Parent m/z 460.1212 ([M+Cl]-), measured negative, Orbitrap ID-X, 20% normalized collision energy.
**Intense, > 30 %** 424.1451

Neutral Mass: 425.1522
Candidate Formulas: C21H23N5O3S (-0.9 ppm), C19H17F2N9O (-1.4 ppm), C14H26F3NO10 (+2.2 ppm), C18H30ClF2N3S2 (-4.6 ppm), C13H21F6N5O4 (+4.8 ppm); 84 CHNOPSFCl formulas within 5 ppm
Formula: C21H23N5O3S
Smiles: O=C(c1cncs1)N1CCC(Cc2cn(CCc3ccccc3)nn2)(C(=O)O)CC1
